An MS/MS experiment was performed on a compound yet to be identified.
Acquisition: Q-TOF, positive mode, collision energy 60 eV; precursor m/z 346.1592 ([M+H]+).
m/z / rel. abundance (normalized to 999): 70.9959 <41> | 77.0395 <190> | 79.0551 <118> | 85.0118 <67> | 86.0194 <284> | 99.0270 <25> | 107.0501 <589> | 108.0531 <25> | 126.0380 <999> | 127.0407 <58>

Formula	C18H23N3O2S
Smiles	Cc1nc(CNC(=O)N2Cc3ccccc3OC(C)(C)C2)sc1C
